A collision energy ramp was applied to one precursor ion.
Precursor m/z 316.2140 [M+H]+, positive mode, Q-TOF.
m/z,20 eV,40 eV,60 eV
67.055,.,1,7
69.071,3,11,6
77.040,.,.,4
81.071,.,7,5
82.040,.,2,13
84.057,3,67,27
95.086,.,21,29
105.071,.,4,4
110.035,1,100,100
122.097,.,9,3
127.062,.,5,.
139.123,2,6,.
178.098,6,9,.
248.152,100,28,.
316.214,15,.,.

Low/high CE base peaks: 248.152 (C12H18N5O+) / 110.035 (C4H4N3O+).
Annotate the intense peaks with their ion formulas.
248.152 C12H18N5O+; 110.035 C4H4N3O+; 95.086 C7H11+; 84.057 C3H6N3+; 82.040 C3H4N3+; 69.071 C5H9+
Composition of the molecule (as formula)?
C17H25N5O
Known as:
1-[(4-cyanocyclohexyl)methyl]-3-[1-(1-cyclopropylethyl)-1H-pyrazol-4-yl]urea
Resolved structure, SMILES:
CC(C1CC1)n1cc(NC(=O)NCC2CCC(C#N)CC2)cn1
